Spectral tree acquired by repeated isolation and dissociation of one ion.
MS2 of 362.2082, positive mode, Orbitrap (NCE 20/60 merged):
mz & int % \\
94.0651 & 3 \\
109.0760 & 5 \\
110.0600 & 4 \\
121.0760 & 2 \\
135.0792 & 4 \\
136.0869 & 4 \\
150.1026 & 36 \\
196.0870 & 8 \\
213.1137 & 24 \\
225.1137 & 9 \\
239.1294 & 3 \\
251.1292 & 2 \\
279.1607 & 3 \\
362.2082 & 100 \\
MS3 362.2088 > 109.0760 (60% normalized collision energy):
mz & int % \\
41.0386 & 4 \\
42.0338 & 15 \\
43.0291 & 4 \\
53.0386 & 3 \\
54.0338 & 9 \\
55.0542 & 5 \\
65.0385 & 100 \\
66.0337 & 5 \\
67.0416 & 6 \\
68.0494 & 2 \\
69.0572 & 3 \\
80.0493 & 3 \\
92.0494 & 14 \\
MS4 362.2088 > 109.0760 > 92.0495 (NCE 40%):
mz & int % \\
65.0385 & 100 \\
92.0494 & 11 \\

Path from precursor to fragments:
C20H24N7+ -(C14H15N5)-> C6H9N2+ -(H3N)-> C6H6N+
1. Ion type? [M+H]+
2. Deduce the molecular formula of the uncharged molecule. C20H23N7
3. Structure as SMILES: c1ncccc1-c1nc2c(c(N3CCCC(c4n[nH]c(C)n4)C3)n1)CCC2
